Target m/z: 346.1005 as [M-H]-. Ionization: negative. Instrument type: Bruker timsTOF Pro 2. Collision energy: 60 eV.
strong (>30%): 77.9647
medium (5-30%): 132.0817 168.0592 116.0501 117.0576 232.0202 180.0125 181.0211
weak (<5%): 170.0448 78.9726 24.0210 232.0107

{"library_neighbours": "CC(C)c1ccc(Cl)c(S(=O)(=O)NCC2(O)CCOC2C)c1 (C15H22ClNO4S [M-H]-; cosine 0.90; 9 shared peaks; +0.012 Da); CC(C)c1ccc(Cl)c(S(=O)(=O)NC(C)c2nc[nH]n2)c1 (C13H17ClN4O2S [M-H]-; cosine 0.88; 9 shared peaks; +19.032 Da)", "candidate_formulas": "C8H17F3N7O3P (-1.4 ppm), C14H22ClN3O3S (+2.1 ppm), C18H19FNO3P (-2.5 ppm), C13H22N3O4PS (+2.6 ppm); 86 CHNOPSFCl formulas within 10 ppm", "formula": "C14H22ClN3O3S", "fragments": "232.0202 C9H11ClNO2S-, 180.0125 C8H6NO2S-, 77.9647 NO2S-", "rdbe": "5", "smiles": "CC(C)c1ccc(Cl)c(S(=O)(=O)NCCNC(=O)N(C)C)c1"}
